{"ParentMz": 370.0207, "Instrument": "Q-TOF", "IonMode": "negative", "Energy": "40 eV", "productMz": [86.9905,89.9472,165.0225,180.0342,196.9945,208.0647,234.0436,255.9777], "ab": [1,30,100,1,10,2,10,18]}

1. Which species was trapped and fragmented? [M-H]-
2. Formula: C13H14ClN5O2S2
3. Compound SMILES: Cc1ccc(Nc2nnc(SCCC(=O)NC(N)=O)s2)cc1Cl
